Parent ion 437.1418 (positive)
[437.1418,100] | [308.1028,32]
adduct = [M+H]+
formula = C23H18F2N4O3
groups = methoxy; urea; benzene ring; pyrimidine; aryl fluoride
smiles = COc1ccc(-n2c(C)nc3ccc(NC(=O)Nc4cc(F)ccc4F)cc3c2=O)cc1
instrument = Orbitrap ID-X
collision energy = NCE 20%
